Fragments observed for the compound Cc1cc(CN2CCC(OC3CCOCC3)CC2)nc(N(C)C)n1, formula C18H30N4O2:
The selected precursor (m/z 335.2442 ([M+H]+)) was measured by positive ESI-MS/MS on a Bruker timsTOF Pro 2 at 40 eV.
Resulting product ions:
83.073 : 4% (C5H9N+), 96.081 : 5% (C6H10N+)
114.092 : 8% (C6H12NO+), 138.104 : 26% (C7H12N3+)
150.104 : 17% (C8H12N3+), 151.111 : 55% (C10H15O+)
164.119 : 5% (C9H14N3+), 177.116 : 6% (C9H13N4+)
179.130 : 40% (C9H15N4+), 190.134 : 11% (C11H16N3+)
191.132 : 5%, 192.150 : 12% (C11H18N3+)
198.149 : 4% (C11H20NO2+), 202.135 : 13% (C12H16N3+)
203.133 : 6%, 204.147 : 11%
205.146 : 6% (C11H17N4+), 231.160 : 4% (C13H19N4+)
233.177 : 100% (C13H21N4+), 335.244 : 14% (C18H31N4O2+)
Ion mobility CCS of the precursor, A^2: 189.7
